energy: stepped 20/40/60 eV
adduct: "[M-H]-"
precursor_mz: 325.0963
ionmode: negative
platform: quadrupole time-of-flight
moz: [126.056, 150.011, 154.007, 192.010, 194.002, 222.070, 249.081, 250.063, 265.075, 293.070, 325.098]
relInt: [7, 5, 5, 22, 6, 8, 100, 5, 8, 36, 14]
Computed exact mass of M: 326.1033
Which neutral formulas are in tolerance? C15H19ClN2O4 (+0.7 ppm), C19H13F3N2 (+1.5 ppm), C15H22Cl2F2O (+6.1 ppm), C13H18ClF3N2O2 (+8.2 ppm), C18H15FN2O3 (-9.5 ppm); 63 CHNOPSFCl formulas within 10 ppm
Which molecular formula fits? C15H19ClN2O4
Compound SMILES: CCC(C)(NC(=O)CNC(=O)c1cccc(Cl)c1)C(=O)OC
Library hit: methyl 2-{2-[(3-chlorophenyl)formamido]acetamido}-2-methylbutanoate
